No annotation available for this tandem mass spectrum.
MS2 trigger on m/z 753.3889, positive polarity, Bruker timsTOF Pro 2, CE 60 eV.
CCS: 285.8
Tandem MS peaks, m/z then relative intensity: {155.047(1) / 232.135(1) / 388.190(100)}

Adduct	[2M+Na]+
Formula	C23H27NO3
Groups	amide; phenol; alcohol; benzene ring; piperidine
Smiles	O=C(N1CCC(CCc2ccc(O)cc2)CC1)C1(O)Cc2ccccc2C1
